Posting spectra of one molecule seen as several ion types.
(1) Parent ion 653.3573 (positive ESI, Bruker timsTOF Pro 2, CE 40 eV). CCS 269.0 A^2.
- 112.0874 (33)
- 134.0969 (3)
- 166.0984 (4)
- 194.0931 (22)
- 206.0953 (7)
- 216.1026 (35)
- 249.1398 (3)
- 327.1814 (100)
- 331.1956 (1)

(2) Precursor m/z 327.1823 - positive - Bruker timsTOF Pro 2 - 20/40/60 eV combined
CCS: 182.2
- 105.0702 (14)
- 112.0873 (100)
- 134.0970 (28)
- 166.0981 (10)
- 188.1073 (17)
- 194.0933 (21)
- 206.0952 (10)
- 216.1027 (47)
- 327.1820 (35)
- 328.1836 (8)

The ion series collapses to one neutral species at 326.1750 from 653.3573 as [2M+H]+; 326.1750 from 327.1823 as [M+H]+.
Formula: C18H22N4O2
Fragments: from the [2M+H]+ precursor, 327.1814 C18H23N4O2+, 216.1026 C13H14NO2+, 194.0931 C9H12N3O2+, 166.0984 C8H12N3O+, 112.0874 C5H10N3+
Smiles: O=C1CC(C(=O)Nc2[nH]nc(C)c2C)CN1c1cccc(C)c1C
